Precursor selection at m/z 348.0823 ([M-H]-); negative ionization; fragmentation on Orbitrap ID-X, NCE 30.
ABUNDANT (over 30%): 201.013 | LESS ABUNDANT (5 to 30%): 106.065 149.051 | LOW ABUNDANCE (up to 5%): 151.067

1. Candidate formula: C16H16FN3O3S
2. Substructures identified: amide, aniline nitrogen, sulfonamide, benzene ring, aryl fluoride
3. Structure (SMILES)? c1cccc(NC(=O)CN2c3cc(F)ccc3N(C)S2(=O)=O)c1C
